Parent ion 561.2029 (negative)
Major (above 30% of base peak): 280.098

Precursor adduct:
[2M-H]-
Monoisotopic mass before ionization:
281.1052
MolecularFormula:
C17H15NO3
Major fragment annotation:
280.098 C17H14NO3-
What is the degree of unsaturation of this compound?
11
MS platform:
Bruker timsTOF Pro 2
Collision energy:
20 eV
CCS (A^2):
236.7
